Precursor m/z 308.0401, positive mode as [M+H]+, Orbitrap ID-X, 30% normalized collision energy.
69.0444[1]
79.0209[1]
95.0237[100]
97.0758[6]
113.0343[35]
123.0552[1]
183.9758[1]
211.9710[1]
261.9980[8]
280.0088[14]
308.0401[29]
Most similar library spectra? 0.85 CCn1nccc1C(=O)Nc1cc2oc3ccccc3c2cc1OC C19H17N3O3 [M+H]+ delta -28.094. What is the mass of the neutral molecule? 307.0320. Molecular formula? C13H14BrN3O. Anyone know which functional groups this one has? amide; benzene ring; pyrazole; aryl bromide. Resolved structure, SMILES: CCn1nccc1C(=O)Nc1ccc(Br)c(C)c1.
